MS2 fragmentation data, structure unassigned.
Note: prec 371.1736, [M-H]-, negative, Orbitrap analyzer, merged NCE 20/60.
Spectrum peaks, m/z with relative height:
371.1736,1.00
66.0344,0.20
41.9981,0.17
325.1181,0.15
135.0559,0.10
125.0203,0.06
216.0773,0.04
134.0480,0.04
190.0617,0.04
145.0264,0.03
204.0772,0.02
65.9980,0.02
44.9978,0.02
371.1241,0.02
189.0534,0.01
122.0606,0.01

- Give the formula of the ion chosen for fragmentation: C19H23N4O4-
- Propose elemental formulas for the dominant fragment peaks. 135.0559 C7H7N2O-, 66.0344 C4H4N-, 41.9981 CNO-
- Provide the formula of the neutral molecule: C19H24N4O4
- Rings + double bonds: 10
- Structure, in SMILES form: C12(C(=O)N3CCCC3)COCC1CN(C(=O)c1cc(=O)[nH]c(C3CC3)n1)C2
